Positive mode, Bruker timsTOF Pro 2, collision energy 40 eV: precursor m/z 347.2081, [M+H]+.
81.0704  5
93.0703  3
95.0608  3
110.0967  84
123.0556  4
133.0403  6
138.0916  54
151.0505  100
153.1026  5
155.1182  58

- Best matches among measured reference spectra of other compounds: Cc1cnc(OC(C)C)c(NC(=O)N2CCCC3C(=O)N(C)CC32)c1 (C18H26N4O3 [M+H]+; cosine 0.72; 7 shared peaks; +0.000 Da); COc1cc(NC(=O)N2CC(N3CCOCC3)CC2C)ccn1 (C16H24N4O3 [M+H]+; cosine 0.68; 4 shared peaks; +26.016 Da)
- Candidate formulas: C18H26N4O3 (+1.0 ppm), C11H26N10OS (-1.0 ppm), C17H31ClN2O3 (-4.3 ppm); 27 CHNOPSFCl formulas within 10 ppm
- Composition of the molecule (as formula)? C18H26N4O3
- Report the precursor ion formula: C18H27N4O3+
- Top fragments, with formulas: 155.1182 C8H15N2O+; 151.0505 C7H7N2O2+; 138.0916 C8H12NO+; 133.0403 C7H5N2O+; 110.0967 C7H12N+
- Which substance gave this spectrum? rac-(3aR,6aR)-N2-[5-methyl-2-(propan-2-yloxy)pyridin-3-yl]-octahydrocyclopenta[c]pyrrole-2,3a-dicarboxamide
- Compound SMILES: Cc1cnc(OC(C)C)c(NC(=O)N2CC3CCCC3(C(N)=O)C2)c1
